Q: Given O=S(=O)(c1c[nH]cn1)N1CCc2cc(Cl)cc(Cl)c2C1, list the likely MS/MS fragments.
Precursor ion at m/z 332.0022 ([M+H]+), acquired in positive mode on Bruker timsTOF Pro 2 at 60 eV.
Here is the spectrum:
95.0604 118
96.0684 164
102.0463 149 C8H6+
115.0546 117 C9H7+
130.0654 206 C9H8N+
130.9914 292 C3H3N2O2S+
131.0728 152 C9H9N+
137.0153 235 C8H6Cl+
149.0158 112 C9H6Cl+
164.0266 276 C9H7ClN+
165.0343 268
172.9923 158 C8H7Cl2+
197.9886 181
200.0016 999
CCS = 168.2
